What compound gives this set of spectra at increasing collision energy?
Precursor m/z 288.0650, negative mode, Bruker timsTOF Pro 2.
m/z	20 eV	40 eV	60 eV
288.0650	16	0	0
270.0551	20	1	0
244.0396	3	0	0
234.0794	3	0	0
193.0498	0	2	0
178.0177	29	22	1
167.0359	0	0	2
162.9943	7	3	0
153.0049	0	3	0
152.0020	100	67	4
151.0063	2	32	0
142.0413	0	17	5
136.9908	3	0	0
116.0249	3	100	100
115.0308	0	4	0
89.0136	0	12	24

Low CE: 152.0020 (C6H3ClN3-) most intense. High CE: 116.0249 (C6H2N3-) most intense.
Question: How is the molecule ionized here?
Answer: [M-H]-
Question: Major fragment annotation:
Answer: 270.0551 C13H9ClN5-; 178.0177 C8H5ClN3-; 152.0020 C6H3ClN3-; 151.0063 C7H4ClN2-; 142.0413 C8H4N3-; 116.0249 C6H2N3-; 89.0136 C5HN2-
Question: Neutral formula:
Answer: C13H12ClN5O
Question: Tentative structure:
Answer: C1(O)CC(Nc2ncc(C#N)cc2Cl)C1n1cccn1
